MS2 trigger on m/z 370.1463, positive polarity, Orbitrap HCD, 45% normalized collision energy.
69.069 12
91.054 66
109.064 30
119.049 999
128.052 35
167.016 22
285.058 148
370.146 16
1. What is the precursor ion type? [M+H]+
2. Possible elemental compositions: C13H27N3O5S2 (-0.5 ppm), C15H24N5O2PS (+0.5 ppm), C21H23NO3S (-2.3 ppm); 44 CHNOPSFCl formulas within 5 ppm
3. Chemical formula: C21H23NO3S
4. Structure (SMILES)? C1CCCN(C(=S)c2ccc(OC)c(OC(=O)c3cccc(C)c3)c2)C1
